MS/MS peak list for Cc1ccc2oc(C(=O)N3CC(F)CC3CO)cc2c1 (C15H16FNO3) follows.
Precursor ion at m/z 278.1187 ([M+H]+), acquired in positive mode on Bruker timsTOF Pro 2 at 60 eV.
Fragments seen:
    77.0393|43
    102.0469|5 C8H6+
    103.0547|100 C8H7+
    159.0444|24 C10H7O2+
Ion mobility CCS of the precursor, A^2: 163.8
